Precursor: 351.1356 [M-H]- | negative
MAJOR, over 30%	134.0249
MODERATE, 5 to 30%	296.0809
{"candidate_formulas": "C20H20N2O4 (+1.6 ppm), C10H18F2N8O4 (+2.8 ppm), C12H24N4O6S (+3.5 ppm), C16H24F3O3P (+3.9 ppm), C11H25N6O3PS (-5.0 ppm); 75 CHNOPSFCl formulas within 10 ppm", "formula": "C20H20N2O4", "smiles": "O=C(Nc1ccccc1OCC1CC1)c1cccc(N2CCOC2=O)c1", "instrument": "Bruker timsTOF Pro 2", "collision_energy": "40 eV", "ccs": "188.2"}
